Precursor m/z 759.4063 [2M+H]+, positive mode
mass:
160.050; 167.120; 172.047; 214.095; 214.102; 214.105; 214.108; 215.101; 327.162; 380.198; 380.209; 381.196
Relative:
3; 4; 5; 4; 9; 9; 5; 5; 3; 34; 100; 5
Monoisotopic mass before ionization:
379.2008
Determine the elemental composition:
C21H25N5O2
Structural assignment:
O=C(Nc1nc2ccccc2n1CC1CC1)c1cc(CC2CCNCC2)on1
MS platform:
Bruker timsTOF Pro 2
Which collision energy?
20/40/60 eV combined
